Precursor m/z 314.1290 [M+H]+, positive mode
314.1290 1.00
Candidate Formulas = C20H15N3O (+0.7 ppm), C14H20ClF4N (-1.0 ppm), C11H24ClN3O3S (-3.1 ppm), C10H21F2N5S2 (+3.4 ppm), C11H21ClFN3O4 (+4.0 ppm); 20 CHNOPSFCl formulas within 5 ppm
Formula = C20H15N3O
Precursor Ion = C20H16N3O+
Instrument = Orbitrap ID-X
Collision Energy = NCE 20%
